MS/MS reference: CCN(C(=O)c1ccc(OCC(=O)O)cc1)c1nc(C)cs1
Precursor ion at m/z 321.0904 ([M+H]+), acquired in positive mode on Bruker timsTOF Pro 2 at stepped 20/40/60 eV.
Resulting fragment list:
| mass | Relative intensity | label |
| :-: | :-: | :-: |
| 93.0339 | 8 | C6H5O+ |
| 121.0289 | 50 | C7H5O2+ |
| 179.0348 | 100 | C9H7O4+ |
| 206.0821 | 3 | C11H12NO3+ |
| 321.0908 | 10 | C15H17N2O4S+ |
